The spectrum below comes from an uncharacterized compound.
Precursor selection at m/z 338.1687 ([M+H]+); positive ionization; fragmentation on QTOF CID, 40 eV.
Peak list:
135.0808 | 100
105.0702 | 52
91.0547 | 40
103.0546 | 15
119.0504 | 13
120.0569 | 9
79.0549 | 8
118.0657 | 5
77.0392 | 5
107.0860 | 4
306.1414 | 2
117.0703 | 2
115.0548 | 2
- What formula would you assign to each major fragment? 135.0808 C9H11O+; 105.0702 C8H9+; 91.0547 C7H7+
- Fragment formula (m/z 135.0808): C9H11O+
- Identify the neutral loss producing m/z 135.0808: C8H11F2N3O
- Which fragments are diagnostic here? 91.0547 = benzyl/tropylium
- What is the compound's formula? C17H21F2N3O2
- Substructure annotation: methoxy; benzene ring
- Can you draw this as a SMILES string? COCc1ccc(CNc2nnc(C3CCC(F)(F)CC3)o2)cc1
